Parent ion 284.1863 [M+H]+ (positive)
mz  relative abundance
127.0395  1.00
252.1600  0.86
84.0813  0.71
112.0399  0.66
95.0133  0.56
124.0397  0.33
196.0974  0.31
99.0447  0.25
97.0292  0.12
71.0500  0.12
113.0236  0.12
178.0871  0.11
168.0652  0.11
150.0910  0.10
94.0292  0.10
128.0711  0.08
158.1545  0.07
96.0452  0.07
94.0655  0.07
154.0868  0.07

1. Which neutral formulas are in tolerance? C8H25N7O2S (-0.1 ppm), C15H25NO4 (+2.3 ppm), C9H26N5O3P (+6.0 ppm); 11 CHNOPSFCl formulas within 10 ppm
2. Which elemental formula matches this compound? C15H25NO4
3. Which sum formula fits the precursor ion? C15H26NO4+
4. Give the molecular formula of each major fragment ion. 252.1600 C14H22NO3+, 196.0974 C10H14NO3+, 127.0395 C6H7O3+, 124.0397 C6H6NO2+, 112.0399 C5H6NO2+, 99.0447 C5H7O2+, 95.0133 C5H3O2+, 84.0813 C5H10N+
5. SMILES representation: C1C(C(=O)OC)C1C(=O)N1CCC(OCC(C)C)CC1
6. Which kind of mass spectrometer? Bruker timsTOF Pro 2
7. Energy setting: 40 eV
